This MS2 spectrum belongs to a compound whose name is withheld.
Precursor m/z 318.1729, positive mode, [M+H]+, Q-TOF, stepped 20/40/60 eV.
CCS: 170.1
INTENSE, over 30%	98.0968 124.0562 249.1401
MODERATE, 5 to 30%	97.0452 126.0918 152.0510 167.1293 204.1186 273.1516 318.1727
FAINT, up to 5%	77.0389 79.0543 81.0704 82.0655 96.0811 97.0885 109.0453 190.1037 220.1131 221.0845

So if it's [M+H]+, the molecule itself is 318.1729 - 1.0073 = 317.1656 Da.
Got 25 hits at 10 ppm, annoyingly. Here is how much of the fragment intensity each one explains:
C16H20FN5O +1.4 ppm, 99%
C13H21F2N5O2 -2.2 ppm, 95%
C13H24FN5OS -9.3 ppm, 62%
The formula C16H20FN5O best accounts for the observed fragments, at +1.4 ppm and RDBE 9.
Working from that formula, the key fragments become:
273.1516 C15H18FN4+, loss of formamide (or NH3 + CO) (CH3NO)
249.1401 C14H18FN2O+, loss of C2H3N3
204.1186 C13H15FN+, loss of C3H6N4O
167.1293 C8H15N4+, loss of C8H6FNO
152.0510 C8H7FNO+, loss of C8H14N4
126.0918 C7H12NO+, loss of C9H9FN4
124.0562 C7H7FN+, loss of C9H14N4O
98.0968 C6H12N+, loss of C10H9FN4O
97.0452 C6H6F+, loss of C10H15N5O
Hence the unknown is O=C(N)C(c1ccc(F)cc1)N1CCCCC1Cn1cncn1, corresponding to C16H20FN5O.
